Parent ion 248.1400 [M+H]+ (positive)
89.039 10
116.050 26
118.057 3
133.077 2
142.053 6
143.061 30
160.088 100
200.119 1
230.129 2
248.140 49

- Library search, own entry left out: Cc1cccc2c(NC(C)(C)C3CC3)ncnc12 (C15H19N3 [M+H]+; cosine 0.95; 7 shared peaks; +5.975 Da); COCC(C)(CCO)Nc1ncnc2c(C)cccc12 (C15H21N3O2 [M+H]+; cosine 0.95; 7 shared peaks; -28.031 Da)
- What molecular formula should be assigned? C13H17N3O2
- Peak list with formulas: 160.088 C9H10N3+, 143.061 C9H7N2+, 142.053 C9H6N2+
- Connectivity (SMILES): Cc1cccc2c(NC(C)(CO)CO)ncnc12
- Instrument: Bruker timsTOF Pro 2
- Collision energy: stepped 20/40/60 eV
- Collision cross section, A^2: 157.1
